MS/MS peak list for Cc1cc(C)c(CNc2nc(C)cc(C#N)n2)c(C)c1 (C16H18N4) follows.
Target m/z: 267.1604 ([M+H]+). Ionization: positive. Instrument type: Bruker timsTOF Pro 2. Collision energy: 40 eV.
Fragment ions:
mz,intensity
91.0546,6
105.0452,5
105.0706,16
115.0548,3
117.0706,3
118.0410,2
118.0782,5
120.0565,3
131.0861,3
133.1021,100
147.0672,29
CCS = 242.5
